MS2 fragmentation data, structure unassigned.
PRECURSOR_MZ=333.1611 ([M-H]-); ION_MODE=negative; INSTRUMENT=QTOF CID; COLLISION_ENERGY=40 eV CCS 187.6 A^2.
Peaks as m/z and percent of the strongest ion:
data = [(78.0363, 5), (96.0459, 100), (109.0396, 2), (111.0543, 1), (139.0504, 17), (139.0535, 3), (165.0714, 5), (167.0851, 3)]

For [M-H]- the neutral molecule weighs 333.1611 + 1.0073 = 334.1684.
For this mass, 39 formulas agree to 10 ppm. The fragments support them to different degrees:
C21H22N2O2 +0.7 ppm, 100%
C11H20F2N8O2 +1.9 ppm, 100%
C18H23FN2O3 -2.7 ppm, 100%
C14H19FN8O +5.4 ppm, 100%
Rather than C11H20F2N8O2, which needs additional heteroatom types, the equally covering C21H22N2O2 is selected (+0.7 ppm, RDBE 12).
Observed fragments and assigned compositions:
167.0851 C13H11-, loss of C8H10N2O2
165.0714 C13H9-, loss of C8H12N2O2
139.0504 C6H7N2O2-, loss of C15H14
96.0459 C5H6NO-, loss of C16H15NO
78.0363 C5H4N-, loss of C16H17NO2
All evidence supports C21H22N2O2 with the connectivity O=C(NCCC(c1ccccc1)c1ccccc1)c1c(C)noc1C.
